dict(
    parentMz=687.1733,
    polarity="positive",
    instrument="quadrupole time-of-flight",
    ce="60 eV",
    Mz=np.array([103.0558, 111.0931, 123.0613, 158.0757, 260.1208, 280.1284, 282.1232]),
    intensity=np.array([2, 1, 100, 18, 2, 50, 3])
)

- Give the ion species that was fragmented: [2M+H]+
- Neutral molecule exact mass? 343.0824
- Calculated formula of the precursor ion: C28H37F2N6O4S4+
- Elemental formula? C14H18FN3O2S2
- Anyone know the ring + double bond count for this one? 7
- Functional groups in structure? sulfonamide; benzene ring; aryl fluoride
- Annotated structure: N(c1nnc(C(C)(C)C)s1)S(=O)(=O)Cc1ccc(C)cc1F
